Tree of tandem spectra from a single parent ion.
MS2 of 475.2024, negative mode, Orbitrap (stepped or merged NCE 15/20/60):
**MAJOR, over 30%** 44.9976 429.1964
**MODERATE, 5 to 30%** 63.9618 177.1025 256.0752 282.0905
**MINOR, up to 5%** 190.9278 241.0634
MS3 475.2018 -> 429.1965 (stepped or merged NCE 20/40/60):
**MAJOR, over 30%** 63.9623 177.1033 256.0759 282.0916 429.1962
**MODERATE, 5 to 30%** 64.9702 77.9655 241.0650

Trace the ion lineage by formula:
C23H31N4O5S- -(CH2O2)-> C22H29N4O3S-
adduct	[M+HCOO]-
formula	C22H30N4O3S
smiles	CCN1CCCn2cc(S(=O)(=O)NC3CCN(Cc4ccccc4)CC3)cc2C1=O
name	N-(1-BENZYLPIPERIDIN-4-YL)-2-ETHYL-1-OXO-1H,2H,3H,4H,5H-PYRROLO[1,2-A][1,4]DIAZEPINE-8-SULFONAMIDE
